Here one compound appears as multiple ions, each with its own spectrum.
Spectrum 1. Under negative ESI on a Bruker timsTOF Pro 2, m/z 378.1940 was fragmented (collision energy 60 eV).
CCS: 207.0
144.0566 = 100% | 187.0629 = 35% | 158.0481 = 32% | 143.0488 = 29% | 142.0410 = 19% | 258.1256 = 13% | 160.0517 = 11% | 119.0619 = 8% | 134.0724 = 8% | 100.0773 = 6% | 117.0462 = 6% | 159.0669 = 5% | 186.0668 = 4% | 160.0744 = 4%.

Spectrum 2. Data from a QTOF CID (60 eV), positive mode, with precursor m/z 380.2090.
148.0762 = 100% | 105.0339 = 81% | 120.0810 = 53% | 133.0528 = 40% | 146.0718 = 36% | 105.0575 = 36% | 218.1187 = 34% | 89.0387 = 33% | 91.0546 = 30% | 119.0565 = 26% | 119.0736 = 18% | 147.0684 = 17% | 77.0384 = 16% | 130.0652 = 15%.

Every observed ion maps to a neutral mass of 379.2013 from 378.1940 as [M-H]-; 379.2017 from 380.2090 as [M+H]+.
Which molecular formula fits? C21H25N5O2
Formula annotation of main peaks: from the [M+H]+ precursor, 148.0762 C9H10NO+, 146.0718 C8H8N3+, 120.0810 C8H10N+, 105.0575 C7H7N+, 105.0339 C7H5O+
Common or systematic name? N-{5,6-dimethyl-7H-pyrrolo[2,3-d]pyrimidin-4-yl}-4-[(N,2-dimethylpropanamido)methyl]benzamide
Tentative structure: Cc1[nH]c2ncnc(NC(=O)c3ccc(CN(C)C(=O)C(C)C)cc3)c2c1C
